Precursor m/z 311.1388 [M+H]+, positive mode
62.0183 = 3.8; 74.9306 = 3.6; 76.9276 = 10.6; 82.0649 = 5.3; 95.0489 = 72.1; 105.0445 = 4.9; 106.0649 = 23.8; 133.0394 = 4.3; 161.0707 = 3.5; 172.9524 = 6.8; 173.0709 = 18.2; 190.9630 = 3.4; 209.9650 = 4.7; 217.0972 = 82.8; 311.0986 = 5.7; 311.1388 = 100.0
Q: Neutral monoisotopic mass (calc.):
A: 310.1317
Q: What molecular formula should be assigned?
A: C18H18N2O3
Q: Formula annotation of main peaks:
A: 217.0972 C12H13N2O2+; 173.0709 C10H9N2O+; 106.0649 C7H8N+; 95.0489 C6H7O+; 82.0649 C5H8N+
Q: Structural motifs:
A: lactam; carbamate; benzene ring
Q: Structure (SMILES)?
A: O=C(Nc1ccc(N2CCCCC2=O)cc1)Oc1ccccc1
Q: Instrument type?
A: Orbitrap ID-X
Q: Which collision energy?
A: merged NCE 20/30/60
